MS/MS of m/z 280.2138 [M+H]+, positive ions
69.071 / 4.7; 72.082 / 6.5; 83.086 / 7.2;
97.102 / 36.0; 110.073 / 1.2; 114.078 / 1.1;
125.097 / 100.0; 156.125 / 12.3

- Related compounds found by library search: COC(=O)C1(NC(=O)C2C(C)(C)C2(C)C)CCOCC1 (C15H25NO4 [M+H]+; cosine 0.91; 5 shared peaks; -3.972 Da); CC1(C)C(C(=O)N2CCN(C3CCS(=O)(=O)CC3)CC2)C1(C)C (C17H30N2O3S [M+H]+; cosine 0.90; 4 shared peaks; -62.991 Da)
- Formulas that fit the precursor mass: C14H25N5O (+2.2 ppm), C13H30ClN3O (-4.4 ppm), C11H29N5OS (-9.9 ppm); 6 CHNOPSFCl formulas within 10 ppm
- Give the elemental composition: C14H25N5O
- Structure, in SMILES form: [nH]1nnc(CCN(C(=O)C2C(C)(C)C2(C)C)C(C)C)n1
- MS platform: Bruker timsTOF Pro 2
- Which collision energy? 40 eV
- CCS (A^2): 168.6
